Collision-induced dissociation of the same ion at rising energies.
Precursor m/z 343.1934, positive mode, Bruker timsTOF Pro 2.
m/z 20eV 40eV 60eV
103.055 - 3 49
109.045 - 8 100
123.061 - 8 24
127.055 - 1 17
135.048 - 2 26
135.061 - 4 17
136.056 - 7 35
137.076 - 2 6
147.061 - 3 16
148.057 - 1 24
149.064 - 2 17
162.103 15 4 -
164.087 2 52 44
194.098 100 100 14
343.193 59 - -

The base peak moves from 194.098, C11H13FNO+, at the lowest energy to 109.045, C7H6F+, at the highest.
ADDUCT	[M+H]+
FORMULA	C19H23FN4O
SMILES	O1CCN(Cc2nnc(C3CC3)n2C2CC2)CC1c1cccc(F)c1
